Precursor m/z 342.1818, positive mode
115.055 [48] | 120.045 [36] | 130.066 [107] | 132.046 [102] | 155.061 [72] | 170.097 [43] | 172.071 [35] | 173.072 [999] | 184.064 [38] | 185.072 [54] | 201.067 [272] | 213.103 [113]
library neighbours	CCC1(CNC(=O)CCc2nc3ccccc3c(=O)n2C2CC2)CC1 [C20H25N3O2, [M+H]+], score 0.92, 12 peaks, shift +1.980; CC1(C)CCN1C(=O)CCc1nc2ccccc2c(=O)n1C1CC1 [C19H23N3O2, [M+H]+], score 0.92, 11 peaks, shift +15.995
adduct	[M+H]+
formula	C19H23N3O3
fragments	213.103 C13H13N2O+; 201.067 C11H9N2O2+; 173.072 C10H9N2O+
rdbe	10
smiles	CC1COCCN1C(=O)CCc1nc2ccccc2c(=O)n1C1CC1
instrument	Bruker timsTOF Pro 2
collision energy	60 eV
ccs	184.3
